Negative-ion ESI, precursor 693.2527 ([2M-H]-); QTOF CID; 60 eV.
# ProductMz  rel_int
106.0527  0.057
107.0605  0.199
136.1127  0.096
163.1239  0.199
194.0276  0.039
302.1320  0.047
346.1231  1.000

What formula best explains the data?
C17H21N3O3S
2D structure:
CC(C)(C)n1cc(C2C(C(=O)O)CC(=O)N2Cc2ccsc2)cn1
Identify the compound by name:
2-(1-tert-butyl-1H-pyrazol-4-yl)-5-oxo-1-[(thiophen-3-yl)methyl]pyrrolidine-3-carboxylic acid
